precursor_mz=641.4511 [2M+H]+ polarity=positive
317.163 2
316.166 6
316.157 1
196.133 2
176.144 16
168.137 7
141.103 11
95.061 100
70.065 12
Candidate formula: C17H28N4O2. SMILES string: CN(Cc1cnn(C)c1)C(=O)C1CCCN1C(=O)CC(C)(C)C. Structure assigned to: 1-(3,3-dimethylbutanoyl)-N-methyl-N-[(1-methyl-1H-pyrazol-4-yl)methyl]pyrrolidine-2-carboxamide. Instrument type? Bruker timsTOF Pro 2. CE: 60 eV. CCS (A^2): 255.5.
